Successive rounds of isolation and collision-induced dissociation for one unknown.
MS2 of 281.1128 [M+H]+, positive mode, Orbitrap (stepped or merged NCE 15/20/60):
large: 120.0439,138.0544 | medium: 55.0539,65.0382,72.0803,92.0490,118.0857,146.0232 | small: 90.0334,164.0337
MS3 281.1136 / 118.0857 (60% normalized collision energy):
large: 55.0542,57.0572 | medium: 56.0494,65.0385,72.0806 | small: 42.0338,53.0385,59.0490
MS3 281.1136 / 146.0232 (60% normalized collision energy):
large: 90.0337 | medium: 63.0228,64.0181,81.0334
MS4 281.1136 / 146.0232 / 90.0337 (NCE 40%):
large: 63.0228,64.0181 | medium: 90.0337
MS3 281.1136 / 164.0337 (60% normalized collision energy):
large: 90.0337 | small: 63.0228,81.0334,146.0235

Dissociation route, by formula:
C13H17N2O5+, minus C8H5NO3 gives C5H12NO2+
C13H17N2O5+, minus C5H13NO3 gives C8H4NO2+, minus C2O2 gives C6H4N+
C13H17N2O5+, minus C5H11NO2 gives C8H6NO3+
Q: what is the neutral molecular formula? C13H16N2O5. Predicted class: Carboxylic acids and derivatives / Amino acids, peptides, and analogues. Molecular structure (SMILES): CC(C)C(NC(=O)Nc1ccccc1C(=O)O)C(=O)O.
